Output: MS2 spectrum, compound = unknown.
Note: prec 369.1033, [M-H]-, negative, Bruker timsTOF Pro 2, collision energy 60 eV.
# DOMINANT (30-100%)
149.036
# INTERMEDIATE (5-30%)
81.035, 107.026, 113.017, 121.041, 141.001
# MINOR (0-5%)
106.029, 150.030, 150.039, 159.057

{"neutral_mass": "370.1100", "precursor_ion": "C18H17N4O3S-", "fragments": "113.017 C4H5N2S-, 81.035 C5H5O-", "formula": "C18H18N4O3S", "rdbe": "12", "groups": "amide; pyridine; furan; thiazole", "smiles": "Cc1occc1C(=O)Nc1nc(CC(=O)NCCc2cccnc2)cs1", "name": "2-methyl-N-[4-({[2-(pyridin-3-yl)ethyl]carbamoyl}methyl)-1,3-thiazol-2-yl]furan-3-carboxamide"}
